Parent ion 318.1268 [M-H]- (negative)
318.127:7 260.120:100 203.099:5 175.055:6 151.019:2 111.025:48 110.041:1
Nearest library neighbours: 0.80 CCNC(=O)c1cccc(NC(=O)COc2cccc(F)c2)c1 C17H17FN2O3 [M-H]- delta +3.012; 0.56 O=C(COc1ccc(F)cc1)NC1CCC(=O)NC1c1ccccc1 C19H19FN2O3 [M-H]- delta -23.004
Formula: C16H18FN3O3
Which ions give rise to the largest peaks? 260.120 C14H15FN3O-, 111.025 C6H4FO-
Calc. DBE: 9
Deduced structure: O=C(COc1ccc(F)cc1)Nc1cnn(C2CCOCC2)c1
Instrument: Orbitrap ID-X
Energy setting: NCE 30
